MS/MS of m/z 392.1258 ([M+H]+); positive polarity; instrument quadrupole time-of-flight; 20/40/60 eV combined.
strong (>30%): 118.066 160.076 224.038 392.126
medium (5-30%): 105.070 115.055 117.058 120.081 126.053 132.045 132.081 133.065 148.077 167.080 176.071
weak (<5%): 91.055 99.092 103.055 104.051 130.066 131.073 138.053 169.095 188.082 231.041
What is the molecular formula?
C16H20F3N3O3S
Molecular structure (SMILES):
O=C1CCCc2cc(S(=O)(=O)N3CCN(CC(F)(F)F)CC3)ccc2N1
